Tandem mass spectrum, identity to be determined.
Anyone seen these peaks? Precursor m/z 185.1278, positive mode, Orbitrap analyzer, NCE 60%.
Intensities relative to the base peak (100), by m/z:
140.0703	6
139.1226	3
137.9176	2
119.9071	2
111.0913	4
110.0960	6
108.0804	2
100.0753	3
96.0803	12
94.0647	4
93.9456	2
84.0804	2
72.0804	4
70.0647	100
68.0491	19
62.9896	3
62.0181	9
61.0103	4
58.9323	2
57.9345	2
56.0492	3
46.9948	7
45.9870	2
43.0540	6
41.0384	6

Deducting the [M+H]+ adduct from the precursor gives 185.1278 - 1.0073 = 184.1205 Da.
Within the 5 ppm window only C9H16N2O2 is returned (error -3.6 ppm, RDBE 3).
Fragments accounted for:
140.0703 C7H10NO2+, loss of C2H7N
111.0913 C6H11N2+, loss of C3H6O2 (methyl acetate or propionic acid)
110.0960 C7H12N+, loss of glycine (C2H5NO2)
96.0803 C6H10N+, loss of C3H7NO2
72.0804 C4H10N+, loss of C5H7NO2
70.0647 C4H8N+, loss of C5H9NO2; pyrrolinium (proline/pyrrolidine immonium)
68.0491 C4H6N+, loss of C5H11NO2
43.0540 C3H7+, loss of C6H10N2O2
41.0384 C3H5+, loss of C6H12N2O2
Confirmed: O=C(O)C1CCCN1C1CCNC1 (C9H16N2O2).
